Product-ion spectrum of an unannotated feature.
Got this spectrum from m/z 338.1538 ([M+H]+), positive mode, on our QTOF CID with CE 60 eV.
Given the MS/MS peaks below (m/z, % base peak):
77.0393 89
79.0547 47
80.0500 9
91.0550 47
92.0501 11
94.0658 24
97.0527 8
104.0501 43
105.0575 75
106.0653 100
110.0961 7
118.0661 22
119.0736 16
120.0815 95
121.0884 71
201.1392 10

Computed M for [M+H]+: 338.1538 - 1.0073 = 337.1465
There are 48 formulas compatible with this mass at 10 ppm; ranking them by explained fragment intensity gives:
C14H17F2N7O +0.8 ppm, 100%
C16H23N3O3S +1.5 ppm, 100%
C11H18F3N7O2 -2.6 ppm, 100%
C18H24ClNO3 +6.1 ppm, 100%
C17H24NO4P +6.6 ppm, 100%
C16H23N3O3S or C14H17F2N7O? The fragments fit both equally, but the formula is C16H23N3O3S (+1.5 ppm, RDBE 7).
Fragment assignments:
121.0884 C8H11N+, loss of C8H13N2O3S
120.0815 C8H10N+, loss of C8H14N2O3S
106.0653 C7H8N+, loss of C9H16N2O3S
105.0575 C7H7N+, loss of C9H17N2O3S
77.0393 C6H5+, loss of C10H19N3O3S; phenyl
Solution: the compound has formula C16H23N3O3S and SMILES c1(N(C)C)cccc(S(=O)(=O)N2CCC3(CC2)CNC(=O)C3)c1.
Alternative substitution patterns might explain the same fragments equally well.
